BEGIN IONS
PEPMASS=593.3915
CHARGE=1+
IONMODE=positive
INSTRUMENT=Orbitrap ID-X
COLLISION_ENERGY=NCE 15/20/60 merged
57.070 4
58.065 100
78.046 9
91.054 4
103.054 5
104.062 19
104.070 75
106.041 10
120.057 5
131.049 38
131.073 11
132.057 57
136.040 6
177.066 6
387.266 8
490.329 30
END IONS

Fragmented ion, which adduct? [M+H]+
Neutral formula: C31H52N4O7
Connectivity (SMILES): CCCCCCCCCCCCCC(=O)NC(COC(=O)CN(C)C)C(OC(=O)CN(C)C)c1ccc([N+](=O)[O-])cc1
